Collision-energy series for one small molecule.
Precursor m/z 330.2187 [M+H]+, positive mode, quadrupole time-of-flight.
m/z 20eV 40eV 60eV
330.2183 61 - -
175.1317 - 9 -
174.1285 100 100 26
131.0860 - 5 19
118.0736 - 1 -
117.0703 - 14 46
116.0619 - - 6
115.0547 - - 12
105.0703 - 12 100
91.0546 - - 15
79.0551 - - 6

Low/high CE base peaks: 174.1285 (C12H16N+) / 105.0703 (C8H9+).
FORMULA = C19H27N3O2
SMILES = CC(C(=O)N1CCCC(C(N)=O)C1)N1CCCc2ccccc2C1
